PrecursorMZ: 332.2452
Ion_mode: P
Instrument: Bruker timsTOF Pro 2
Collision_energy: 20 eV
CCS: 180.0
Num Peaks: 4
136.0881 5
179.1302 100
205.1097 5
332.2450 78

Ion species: [M+H]+
Which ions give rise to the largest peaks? 205.1097 C10H13N4O+; 179.1302 C9H15N4+; 136.0881 C7H10N3+
Q: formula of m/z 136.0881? C7H10N3+
How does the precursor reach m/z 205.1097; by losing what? C8H17N
Deduce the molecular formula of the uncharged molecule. C18H29N5O
Total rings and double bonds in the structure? 7
Tentative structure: N(C(=O)N1CCCN(c2cccnn2)CC1)C1CCC(CC)CC1
